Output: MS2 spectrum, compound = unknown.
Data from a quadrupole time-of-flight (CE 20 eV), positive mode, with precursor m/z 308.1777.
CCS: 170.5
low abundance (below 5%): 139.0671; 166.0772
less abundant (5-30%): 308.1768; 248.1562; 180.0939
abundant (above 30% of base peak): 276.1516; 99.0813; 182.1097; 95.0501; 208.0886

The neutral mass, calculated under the [M+H]+ assumption, is 308.1777 - 1.0073 = 307.1704 Da.
Of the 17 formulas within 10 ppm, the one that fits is C16H22FN3O2 (+2.7 ppm, RDBE 7).
Assign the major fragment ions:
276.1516 C15H19FN3O+, loss of methanol (CH4O)
248.1562 C14H19FN3+, loss of C2H4O2
208.0886 C10H11FN3O+, loss of C6H12O
182.1097 C9H13FN3+, loss of C7H10O2
99.0813 C6H11O+, loss of C10H12FN3O
Annotation: COC1(C(=O)N2CCN(c3cccc(F)n3)CC2)CCCC1, C16H22FN3O2
